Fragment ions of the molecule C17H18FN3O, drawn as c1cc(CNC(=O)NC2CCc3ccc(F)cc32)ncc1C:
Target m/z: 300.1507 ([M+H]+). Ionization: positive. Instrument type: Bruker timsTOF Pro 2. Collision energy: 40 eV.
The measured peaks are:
77.039  50 / 79.055  54 / 106.066  999 / 115.055  55 / 123.092  196 / 133.045  26 / 135.061  297 / 149.071  63
CCS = 173.2
